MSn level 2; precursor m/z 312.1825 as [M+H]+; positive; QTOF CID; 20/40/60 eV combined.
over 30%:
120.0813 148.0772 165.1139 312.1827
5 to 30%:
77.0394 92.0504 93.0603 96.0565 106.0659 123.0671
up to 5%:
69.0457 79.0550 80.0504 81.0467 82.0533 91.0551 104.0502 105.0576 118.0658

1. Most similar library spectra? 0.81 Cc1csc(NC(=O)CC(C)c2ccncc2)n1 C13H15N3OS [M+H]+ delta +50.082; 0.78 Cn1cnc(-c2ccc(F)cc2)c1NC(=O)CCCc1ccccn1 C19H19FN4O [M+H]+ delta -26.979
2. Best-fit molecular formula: C17H21N5O
3. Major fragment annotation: 165.1139 C8H13N4+, 123.0671 C5H7N4+, 120.0813 C8H10N+, 106.0659 C7H8N+, 92.0504 C6H6N+, 77.0394 C6H5+
4. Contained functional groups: pyridine, pyrazole
5. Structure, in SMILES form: Cc1cncc(CCc2nc(-c3cn(C)nc3C(C)C)no2)c1
